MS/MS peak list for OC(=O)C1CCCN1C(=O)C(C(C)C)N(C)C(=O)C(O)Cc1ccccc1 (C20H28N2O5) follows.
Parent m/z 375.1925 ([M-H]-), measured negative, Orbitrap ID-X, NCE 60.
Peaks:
86.0244; 3.6%,
114.0557; 100.0%,
119.0499; 13.7%
